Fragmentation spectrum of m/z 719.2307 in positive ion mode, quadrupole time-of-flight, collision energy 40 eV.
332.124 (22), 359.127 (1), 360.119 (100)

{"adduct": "[2M+H]+", "formula": "C15H19F2N3O3S"}
